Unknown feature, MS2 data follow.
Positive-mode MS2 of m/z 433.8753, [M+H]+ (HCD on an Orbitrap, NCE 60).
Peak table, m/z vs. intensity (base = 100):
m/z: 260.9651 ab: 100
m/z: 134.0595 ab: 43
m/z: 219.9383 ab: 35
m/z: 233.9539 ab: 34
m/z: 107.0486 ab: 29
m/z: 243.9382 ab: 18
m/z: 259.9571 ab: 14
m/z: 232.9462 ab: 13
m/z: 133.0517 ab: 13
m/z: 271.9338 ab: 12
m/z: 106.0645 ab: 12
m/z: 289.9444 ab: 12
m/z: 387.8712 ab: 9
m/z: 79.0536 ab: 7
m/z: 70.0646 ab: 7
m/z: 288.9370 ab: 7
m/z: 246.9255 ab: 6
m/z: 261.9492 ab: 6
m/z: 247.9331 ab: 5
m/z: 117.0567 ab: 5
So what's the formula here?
C9H9I2NO3
Annotated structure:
NC(Cc1cc(I)c(O)c(I)c1)C(=O)O
Compound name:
3,5-Diiodo-L-tyrosine
